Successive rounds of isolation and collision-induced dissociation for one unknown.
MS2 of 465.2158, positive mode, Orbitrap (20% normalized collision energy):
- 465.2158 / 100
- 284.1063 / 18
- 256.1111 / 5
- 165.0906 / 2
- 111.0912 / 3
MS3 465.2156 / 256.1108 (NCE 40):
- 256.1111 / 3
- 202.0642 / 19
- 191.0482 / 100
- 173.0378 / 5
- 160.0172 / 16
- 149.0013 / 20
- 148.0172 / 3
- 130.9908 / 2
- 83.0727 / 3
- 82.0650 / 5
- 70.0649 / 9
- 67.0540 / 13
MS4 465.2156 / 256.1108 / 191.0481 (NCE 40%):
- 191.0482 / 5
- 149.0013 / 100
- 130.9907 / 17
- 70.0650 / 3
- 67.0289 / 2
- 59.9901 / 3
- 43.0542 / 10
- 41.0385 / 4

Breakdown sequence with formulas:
C22H33N4O5S+, minus C11H15NO3 gives C11H18N3O2S+
Give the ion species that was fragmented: [M+H]+. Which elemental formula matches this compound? C22H32N4O5S. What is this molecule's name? N-[2-(3,4-DIMETHOXYPHENYL)ETHYL]-1-{[1-(PROPAN-2-YL)-1H-IMIDAZOL-4-YL]SULFONYL}PIPERIDINE-4-CARBOXAMIDE. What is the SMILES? COc1ccc(CCNC(=O)C2CCN(S(=O)(=O)c3cn(C(C)C)cn3)CC2)cc1OC.
